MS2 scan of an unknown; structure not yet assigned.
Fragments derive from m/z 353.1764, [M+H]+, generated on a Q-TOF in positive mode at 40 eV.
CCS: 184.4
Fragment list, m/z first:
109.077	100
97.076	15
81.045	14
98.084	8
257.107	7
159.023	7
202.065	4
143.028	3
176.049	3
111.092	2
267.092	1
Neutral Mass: 352.1681
Formula: C15H24N6O2S
Smiles: CCn1ccnc1CN1CCN(S(=O)(=O)c2cn(C)c(C)n2)CC1
